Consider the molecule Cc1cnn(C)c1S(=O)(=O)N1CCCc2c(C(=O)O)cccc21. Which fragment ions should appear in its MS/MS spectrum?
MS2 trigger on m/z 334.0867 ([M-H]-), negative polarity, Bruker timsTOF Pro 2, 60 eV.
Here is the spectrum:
small	130.0660 146.0615 159.0237
large	68.0502 95.0608 131.0740
